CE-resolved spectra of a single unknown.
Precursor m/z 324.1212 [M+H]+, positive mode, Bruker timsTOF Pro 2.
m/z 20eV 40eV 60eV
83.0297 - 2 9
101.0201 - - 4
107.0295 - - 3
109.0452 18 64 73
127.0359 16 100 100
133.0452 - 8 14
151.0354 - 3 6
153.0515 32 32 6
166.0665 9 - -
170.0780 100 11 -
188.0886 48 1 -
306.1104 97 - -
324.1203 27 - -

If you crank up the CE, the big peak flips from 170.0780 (C9H10F2N+) to 127.0359 (C7H5F2+).
Question: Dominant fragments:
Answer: 306.1104 C17H15F3NO+, 188.0886 C9H12F2NO+, 170.0780 C9H10F2N+, 153.0515 C9H7F2+, 133.0452 C9H6F+, 127.0359 C7H5F2+, 109.0452 C7H6F+
Question: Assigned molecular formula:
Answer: C17H16F3NO2
Question: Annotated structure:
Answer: O=C(Cc1ccccc1F)NCC(O)Cc1ccc(F)cc1F
